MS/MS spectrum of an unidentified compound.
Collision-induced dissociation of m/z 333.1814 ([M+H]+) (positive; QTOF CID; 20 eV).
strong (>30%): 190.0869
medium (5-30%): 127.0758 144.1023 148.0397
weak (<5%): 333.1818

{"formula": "C18H24N2O4", "smiles": "CC(C)C(NC(=O)CCC1CCCO1)c1ccc2[nH]c(=O)oc2c1"}
